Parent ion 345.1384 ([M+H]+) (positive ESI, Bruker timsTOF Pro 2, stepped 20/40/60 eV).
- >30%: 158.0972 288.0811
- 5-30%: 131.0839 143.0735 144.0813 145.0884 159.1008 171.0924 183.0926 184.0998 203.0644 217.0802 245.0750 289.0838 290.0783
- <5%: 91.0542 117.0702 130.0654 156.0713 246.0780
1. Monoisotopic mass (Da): 344.1307
2. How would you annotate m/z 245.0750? C13H13N2OS+
3. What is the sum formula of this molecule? C17H20N4O2S
4. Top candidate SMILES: c1c(C)ccc(-n2ccnc2SCC(=O)NC(=O)NC2CC2)c1C
5. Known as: 3-cyclopropyl-1-(2-{[1-(2,4-dimethylphenyl)-1H-imidazol-2-yl]sulfanyl}acetyl)urea
